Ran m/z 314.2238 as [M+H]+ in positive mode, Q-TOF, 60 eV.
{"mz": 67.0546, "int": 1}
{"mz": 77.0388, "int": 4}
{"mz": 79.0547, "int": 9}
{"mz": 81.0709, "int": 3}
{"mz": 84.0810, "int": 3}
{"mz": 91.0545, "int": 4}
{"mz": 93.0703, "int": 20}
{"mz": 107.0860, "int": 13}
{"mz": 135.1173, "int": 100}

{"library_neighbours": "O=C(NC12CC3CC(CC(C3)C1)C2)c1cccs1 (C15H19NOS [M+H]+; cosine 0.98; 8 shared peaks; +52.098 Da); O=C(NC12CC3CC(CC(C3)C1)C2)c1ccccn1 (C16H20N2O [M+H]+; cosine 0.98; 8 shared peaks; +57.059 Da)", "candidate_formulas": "C18H32ClNO (-2.3 ppm), C19H27N3O (+3.5 ppm), C16H31N3OS (-7.2 ppm); 11 CHNOPSFCl formulas within 10 ppm", "formula": "C19H27N3O", "precursor_ion": "C19H28N3O+", "smiles": "O=C(C1C2CC3CC(C2)CC1C3)N1CCC(n2ccnc2)CC1"}
